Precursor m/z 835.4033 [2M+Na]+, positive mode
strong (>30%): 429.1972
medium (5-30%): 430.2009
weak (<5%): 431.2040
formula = C22H28F2N2O3
instrument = Bruker timsTOF Pro 2
collision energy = 40 eV
ccs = 282.3
